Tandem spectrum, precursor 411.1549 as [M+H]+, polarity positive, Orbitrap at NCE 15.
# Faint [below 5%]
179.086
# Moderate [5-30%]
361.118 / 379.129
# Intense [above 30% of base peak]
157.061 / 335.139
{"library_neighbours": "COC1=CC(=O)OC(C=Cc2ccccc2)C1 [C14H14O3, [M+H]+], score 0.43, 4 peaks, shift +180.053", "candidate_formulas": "C11H26F3N6O3PS (-0.1 ppm), C22H22N2O6 (-0.4 ppm), C16H23FN8S2 (+1.2 ppm), C28H20F2O (-1.5 ppm), C11H24ClN10O3P (+4.2 ppm); 86 CHNOPSFCl formulas within 5 ppm", "formula": "C22H22N2O6", "neutral_losses": "CH4O (methanol) to 379.129", "class": "Benzenoids > Benzene and substituted derivatives > Diphenylmethanes", "smiles": "COc1cc(OC)nc(OC(C(=O)O)C(OC)(c2ccccc2)c2ccccc2)n1", "name": "Darusentan"}
